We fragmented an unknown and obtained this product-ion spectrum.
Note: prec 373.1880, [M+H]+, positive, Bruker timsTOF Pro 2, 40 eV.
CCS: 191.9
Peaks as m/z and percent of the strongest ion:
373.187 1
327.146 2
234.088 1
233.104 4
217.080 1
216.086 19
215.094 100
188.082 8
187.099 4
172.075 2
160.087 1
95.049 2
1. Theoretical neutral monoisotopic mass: 372.1798
2. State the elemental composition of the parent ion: C19H25N4O4+
3. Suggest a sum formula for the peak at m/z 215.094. C11H11N4O+
4. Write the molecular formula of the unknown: C19H24N4O4
5. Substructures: ester; amide; pyridine; pyrazole
6. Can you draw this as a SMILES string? CCOC(=O)C1CCC(NC(=O)c2cc(C3CC3)nc3c2c(=O)[nH]n3C)C1
